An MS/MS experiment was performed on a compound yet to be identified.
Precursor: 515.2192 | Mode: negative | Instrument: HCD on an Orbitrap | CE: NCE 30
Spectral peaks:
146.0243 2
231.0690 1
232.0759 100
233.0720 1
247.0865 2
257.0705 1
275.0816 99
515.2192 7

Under [M-H]-, neutral M equals 515.2192 + 1.0073 = 516.2265 Da.
Taking C31H28N6O2 from the 163 candidates at 5 ppm (-1.7 ppm error, RDBE 21).
Fragment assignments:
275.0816 C17H11N2O2-, loss of C14H16N4
232.0759 C16H10NO-, loss of C15H17N5O
The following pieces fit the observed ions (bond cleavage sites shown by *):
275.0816 *Cc1[nH]c2ccccc2c1C1NC(=O)c2ccc(O)cc21
Which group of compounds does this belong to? Organoheterocyclic compounds > Isoindoles and derivatives > Isoindolines
Taken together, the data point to Cn1cnc(Cn2ccc3ccc(CNCc4[nH]c5ccccc5c4C4NC(=O)c5ccc(O)cc54)cc32)c1 (C31H28N6O2).
